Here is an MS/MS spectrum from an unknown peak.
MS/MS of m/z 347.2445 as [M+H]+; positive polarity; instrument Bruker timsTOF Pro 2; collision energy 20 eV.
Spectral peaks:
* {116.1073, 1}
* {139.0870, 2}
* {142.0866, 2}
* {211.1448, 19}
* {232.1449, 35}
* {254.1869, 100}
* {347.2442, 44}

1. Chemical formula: C19H30N4O2
2. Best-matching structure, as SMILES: CC1CN(C(=O)NC2CCN(CCc3ccncc3)CC2)CC(C)O1
